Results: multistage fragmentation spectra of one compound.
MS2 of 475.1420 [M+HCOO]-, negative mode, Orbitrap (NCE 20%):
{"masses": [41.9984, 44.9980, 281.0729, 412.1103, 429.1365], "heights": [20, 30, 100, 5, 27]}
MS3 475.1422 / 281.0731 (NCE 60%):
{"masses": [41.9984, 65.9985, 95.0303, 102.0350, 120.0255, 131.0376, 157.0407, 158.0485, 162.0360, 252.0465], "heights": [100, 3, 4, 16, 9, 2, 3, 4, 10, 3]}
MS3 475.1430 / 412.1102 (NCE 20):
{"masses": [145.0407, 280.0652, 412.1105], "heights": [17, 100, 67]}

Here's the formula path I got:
C25H20FN4O5-, minus C9H10N2O3 gives C16H10FN2O2-
C25H20FN4O5-, minus CH5NO2 gives C24H15FN3O3-
- What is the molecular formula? C24H19FN4O3
- What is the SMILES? NC(=O)Nc1ccc(CNC(=O)c2ccccc2-c2ncc(-c3ccc(F)cc3)o2)cc1
